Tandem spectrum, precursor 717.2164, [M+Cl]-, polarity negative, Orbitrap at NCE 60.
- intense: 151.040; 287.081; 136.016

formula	C32H42O16
fragments	151.040 C8H7O3-
class	Lignan glycosides
np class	Shikimates and Phenylpropanoids; Lignans
smiles	C1(O)C(O)C(CO)OC(Oc2ccc(C3OCC4C(c5ccc(OC6OC(CO)C(O)C(O)C6O)c(OC)c5)OCC34)cc2OC)C1O
name	Pinoresinol diglucoside
